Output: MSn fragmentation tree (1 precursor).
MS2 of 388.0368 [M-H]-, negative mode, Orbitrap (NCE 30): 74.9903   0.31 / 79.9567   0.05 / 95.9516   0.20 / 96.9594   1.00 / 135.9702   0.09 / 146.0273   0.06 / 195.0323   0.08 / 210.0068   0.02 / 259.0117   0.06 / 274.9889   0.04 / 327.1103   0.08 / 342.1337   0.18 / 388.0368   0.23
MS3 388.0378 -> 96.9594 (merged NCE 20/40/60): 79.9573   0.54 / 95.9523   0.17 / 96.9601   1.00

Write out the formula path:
C11H18NO10S2- -(C11H17NO6S)-> HO4S-
formula	C11H19NO10S2
class	Organooxygen compounds
np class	Amino acids and Peptides / Amino acid glycosides / Glucosinolates
name	Progoitrin
smiles	C=CC(O)CC(=NOS(=O)(=O)O)SC1OC(CO)C(O)C(O)C1O
